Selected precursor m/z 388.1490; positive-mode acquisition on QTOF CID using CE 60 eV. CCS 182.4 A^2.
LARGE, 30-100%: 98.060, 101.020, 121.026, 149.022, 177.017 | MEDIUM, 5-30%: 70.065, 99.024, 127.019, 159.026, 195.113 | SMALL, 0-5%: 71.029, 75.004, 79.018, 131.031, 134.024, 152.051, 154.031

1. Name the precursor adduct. [M+H]+
2. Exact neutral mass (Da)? 387.1406
3. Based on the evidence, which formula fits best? C17H20F3N3O4
4. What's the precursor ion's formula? C17H21F3N3O4+
5. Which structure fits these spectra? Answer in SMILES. Cc1cc(C(=O)N2CCN(C(=O)C(=O)N3CCCC3)CC2)c(C(F)(F)F)o1
